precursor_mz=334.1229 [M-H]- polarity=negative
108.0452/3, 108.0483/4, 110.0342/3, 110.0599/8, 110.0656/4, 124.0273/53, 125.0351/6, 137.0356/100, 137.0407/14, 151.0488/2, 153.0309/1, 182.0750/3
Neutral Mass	335.1304
Candidate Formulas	C16H21N3O3S (-0.6 ppm), C11H24F3N3OS2 (-3.3 ppm), C16H18FN3O4 (+6.1 ppm); 57 CHNOPSFCl formulas within 10 ppm
Formula	C16H21N3O3S
Fragments	137.0356 C6H5N2O2-; 125.0351 C5H5N2O2-; 124.0273 C5H4N2O2-; 110.0599 C6H8NO-; 110.0342 C4H4N3O-
Smiles	Cc1noc(C(NC(=O)C(C)c2ccsc2)C2CCOCC2)n1
Name	N-[(3-methyl-1,2,4-oxadiazol-5-yl)(oxan-4-yl)methyl]-2-(thiophen-3-yl)propanamide
Instrument	Bruker timsTOF Pro 2
Collision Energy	60 eV
Ccs	182.6
